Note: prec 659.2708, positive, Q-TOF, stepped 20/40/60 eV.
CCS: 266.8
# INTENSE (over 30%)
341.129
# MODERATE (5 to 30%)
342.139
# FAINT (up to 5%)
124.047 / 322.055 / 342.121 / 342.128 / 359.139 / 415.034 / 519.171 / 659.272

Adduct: [2M+Na]+
Neutral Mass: 318.1402
Formula: C17H22N2O2S
Fragments: 341.129 C17H22N2NaO2S+
